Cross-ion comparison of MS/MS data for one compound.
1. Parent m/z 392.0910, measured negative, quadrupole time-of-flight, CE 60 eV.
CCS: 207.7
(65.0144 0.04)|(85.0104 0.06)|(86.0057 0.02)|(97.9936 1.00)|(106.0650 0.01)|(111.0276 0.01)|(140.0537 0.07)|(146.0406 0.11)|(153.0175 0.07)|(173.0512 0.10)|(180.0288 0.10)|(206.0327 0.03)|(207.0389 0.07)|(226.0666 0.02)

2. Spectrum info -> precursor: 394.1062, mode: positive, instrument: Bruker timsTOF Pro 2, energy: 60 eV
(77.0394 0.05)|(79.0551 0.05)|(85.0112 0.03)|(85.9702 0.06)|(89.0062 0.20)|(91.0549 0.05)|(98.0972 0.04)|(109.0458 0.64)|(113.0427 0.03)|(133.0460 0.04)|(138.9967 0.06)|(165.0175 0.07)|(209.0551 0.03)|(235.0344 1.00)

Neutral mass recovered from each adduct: 393.0983 from 392.0910 as [M-H]-; 393.0989 from 394.1062 as [M+H]+.
{"formula": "C18H20FN3O2S2", "fragments": "from the [M+H]+ precursor, 235.0344 C11H8FN2OS+, 209.0551 C10H10FN2S+, 109.0458 C7H6F+, 89.0062 C3H5OS+", "smiles": "O=C(Nc1ncc(Cc2ccc(F)cc2)s1)N1CCC2CCC(C1)S2=O"}
